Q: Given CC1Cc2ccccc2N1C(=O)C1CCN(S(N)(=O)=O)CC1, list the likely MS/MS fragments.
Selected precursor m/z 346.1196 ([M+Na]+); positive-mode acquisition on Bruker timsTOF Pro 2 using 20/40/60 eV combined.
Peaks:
94.0295 | 13 <C5H4NO+>; 122.0235 | 46; 150.0557 | 26; 181.0950 | 7; 182.0782 | 2; 193.0990 | 2; 267.1462 | 48 <C15H20N2NaO+>; 346.1201 | 100 <C15H21N3NaO3S+>.
CCS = 182.1
